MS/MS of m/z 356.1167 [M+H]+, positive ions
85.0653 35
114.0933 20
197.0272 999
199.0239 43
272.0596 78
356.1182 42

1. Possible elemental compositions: C14H21ClF3N3S (-0.7 ppm), C16H21NO6S (+1.3 ppm), C12H14F5N5O2 (+7.5 ppm), C20H21NOS2 (+8.4 ppm); 85 CHNOPSFCl formulas within 10 ppm
2. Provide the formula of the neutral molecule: C16H21NO6S
3. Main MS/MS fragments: 272.0596 C11H14NO5S+; 197.0272 C9H9O3S+; 85.0653 C5H9O+
4. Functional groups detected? carboxylic acid, amide, sulfone, benzene ring
5. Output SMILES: Cc1ccc(S(C)(=O)=O)cc1C(=O)N(CC(=O)O)C1CCOCC1
6. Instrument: Bruker timsTOF Pro 2
7. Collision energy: 20 eV
8. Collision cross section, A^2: 180.4
